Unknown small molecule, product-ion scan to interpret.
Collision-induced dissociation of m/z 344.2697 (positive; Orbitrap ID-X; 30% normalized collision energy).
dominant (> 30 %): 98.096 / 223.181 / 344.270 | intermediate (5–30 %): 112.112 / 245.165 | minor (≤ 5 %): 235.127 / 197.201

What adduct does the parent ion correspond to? [M+H]+
Give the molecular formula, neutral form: C21H33N3O
Proposed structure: Cc1cccc(NC(=O)N2CCC(CN3CCCC(C)C3)CC2)c1C
